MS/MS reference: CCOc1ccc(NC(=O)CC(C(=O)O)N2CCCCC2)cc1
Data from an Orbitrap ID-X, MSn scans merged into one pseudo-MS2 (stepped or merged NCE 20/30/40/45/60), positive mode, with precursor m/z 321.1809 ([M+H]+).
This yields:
41.0386 76 C3H5+
55.0541 79 C4H7+
65.0384 85 C5H5+
69.0697 255 C5H9+
77.0384 55 C6H5+
78.0463 83 C6H6+
88.0391 109 C3H6NO2+
91.0541 104 C7H7+
96.0806 130 C6H10N+
112.1119 51 C7H14N+
121.0646 37 C8H9O+
124.0755 108 C7H10NO+
142.0861 999 C7H12NO2+
151.0752 233 C9H11O2+
275.1755 47 C16H23N2O2+
321.1810 246 C17H25N2O4+
